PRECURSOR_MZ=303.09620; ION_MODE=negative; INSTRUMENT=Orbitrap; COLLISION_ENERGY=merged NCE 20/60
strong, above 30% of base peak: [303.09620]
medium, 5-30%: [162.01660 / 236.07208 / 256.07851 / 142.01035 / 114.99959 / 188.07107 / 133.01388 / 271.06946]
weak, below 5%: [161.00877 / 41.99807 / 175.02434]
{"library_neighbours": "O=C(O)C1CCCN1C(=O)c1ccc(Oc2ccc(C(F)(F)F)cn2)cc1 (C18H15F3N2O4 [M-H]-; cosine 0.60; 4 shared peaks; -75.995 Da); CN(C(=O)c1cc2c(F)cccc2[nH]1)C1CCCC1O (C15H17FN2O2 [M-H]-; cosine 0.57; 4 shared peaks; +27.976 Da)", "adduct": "[M-H]-", "formula": "C13H15F3N2O3", "fragments": "256.07851 C12H12F2NO3-; 188.07107 C11H10NO2-; 133.01388 C5H2F3N-", "groups": "amide; methoxy; pyridine; piperidine; trifluoromethyl", "smiles": "COC1CCN(C(=O)c2cc(C(F)(F)F)c[nH]c2=O)CC1"}
